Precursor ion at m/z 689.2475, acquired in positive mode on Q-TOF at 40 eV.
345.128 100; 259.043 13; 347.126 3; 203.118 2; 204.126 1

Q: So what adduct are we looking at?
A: [2M+H]+
Q: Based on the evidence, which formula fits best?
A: C18H20N2O3S
Q: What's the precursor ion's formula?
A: C36H41N4O6S2+
Q: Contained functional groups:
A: amide; sulfone; primary amine; benzene ring; pyrrolidine
Q: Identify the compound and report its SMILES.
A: NC1CCN(C(=O)c2cccc(CS(=O)(=O)c3ccccc3)c2)C1
